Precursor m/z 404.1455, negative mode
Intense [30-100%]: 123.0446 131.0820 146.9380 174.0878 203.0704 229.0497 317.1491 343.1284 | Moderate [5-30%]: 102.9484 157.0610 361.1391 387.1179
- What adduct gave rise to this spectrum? [M-H]-
- Mass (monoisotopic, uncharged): 405.1536
- Which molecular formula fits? C19H23N3O7
- Identify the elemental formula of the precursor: C19H22N3O7-
- What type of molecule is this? Organic acids and derivatives > Carboxylic acids and derivatives > Amino acids, peptides, and analogues
- Best-matching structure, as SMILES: Cc1cc(O)c2c(C)c(CC(=O)NC(CCCNC(N)=O)C(=O)O)c(=O)oc2c1
- Putative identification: EiM07-28518
- MS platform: Orbitrap ID-X
- Energy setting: 30% (normalized)
